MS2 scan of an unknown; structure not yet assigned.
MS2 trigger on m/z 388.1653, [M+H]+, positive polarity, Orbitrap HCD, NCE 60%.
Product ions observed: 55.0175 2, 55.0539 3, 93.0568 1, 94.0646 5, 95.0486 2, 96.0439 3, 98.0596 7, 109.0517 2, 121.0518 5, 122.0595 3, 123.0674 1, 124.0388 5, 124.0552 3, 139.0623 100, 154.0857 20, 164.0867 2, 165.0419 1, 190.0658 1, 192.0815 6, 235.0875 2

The [M+H]+ assignment implies a neutral mass of 388.1653 - 1.0073 = 387.1580 Da.
Only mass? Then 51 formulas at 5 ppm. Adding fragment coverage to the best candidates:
C13H19F2N9O3 +0.3 ppm, 99%
C14H23FN7O3P -1.0 ppm, 100%
C19H25F3NO2P +1.4 ppm, 99%
C15H23ClFN7O2 -1.4 ppm, 100%
C20H22FN3O4 -3.6 ppm, 98%
Fragment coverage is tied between C20H22FN3O4 and C14H23FN7O3P; the assignment is C20H22FN3O4 (-3.6 ppm, RDBE 11).
Candidate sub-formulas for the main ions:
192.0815 C11H11FNO+, loss of C9H12N2O3
154.0857 C8H12NO2+, loss of C12H11FN2O2
139.0623 C7H9NO2+, loss of C13H14FN2O2
124.0388 C6H6NO2+, loss of C14H17FN2O2
121.0518 C7H7NO+, loss of C13H16FN2O3
98.0596 C5H8NO+, loss of C15H15FN2O3
94.0646 C6H8N+, loss of C14H15FN2O4
Record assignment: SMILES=O(C)c1c(NC(=O)NCC2CC(=O)N(c3ccc(F)cc3)C2)cccc1OC; formula=C20H22FN3O4
